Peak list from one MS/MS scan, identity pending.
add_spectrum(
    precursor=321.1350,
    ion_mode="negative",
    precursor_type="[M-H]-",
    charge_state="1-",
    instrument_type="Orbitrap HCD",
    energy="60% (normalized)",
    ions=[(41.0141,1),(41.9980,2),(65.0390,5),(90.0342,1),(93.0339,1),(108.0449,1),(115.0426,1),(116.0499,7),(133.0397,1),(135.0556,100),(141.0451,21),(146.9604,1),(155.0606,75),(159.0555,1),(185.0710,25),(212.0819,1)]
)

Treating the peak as [M-H]- leaves a neutral of 321.1350 + 1.0073 = 322.1423 Da.
My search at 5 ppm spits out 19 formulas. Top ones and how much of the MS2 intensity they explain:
C13H18F4N4O +1.9 ppm, 49%
C18H18N4O2 -2.2 ppm, 100%
C9H20FN8O2P -2.5 ppm, 99%
C11H15FN10O +2.6 ppm, 100%
C10H20ClFN8O -3.1 ppm, 56%
Equal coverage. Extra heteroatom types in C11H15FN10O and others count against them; C18H18N4O2 stands (-2.2 ppm, RDBE 12).
Diagnostic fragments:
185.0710 C11H9N2O-, loss of C7H8N2O
155.0606 C10H7N2-, loss of C8H10N2O2
141.0451 C9H5N2-, loss of C9H12N2O2
135.0556 C7H7N2O-, loss of C11H10N2O
116.0499 C8H6N-, loss of C10H11N3O2
These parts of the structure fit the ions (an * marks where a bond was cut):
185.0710 *CCNC(=O)c1ccc2cc[nH]c2c1
135.0556 *n1cnc(C2CC2)cc1=O
116.0499 *c1ccc2cc[nH]c2c1
These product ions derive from O=C(NCCn1cnc(C2CC2)cc1=O)c1ccc2cc[nH]c2c1, molecular formula C18H18N4O2.
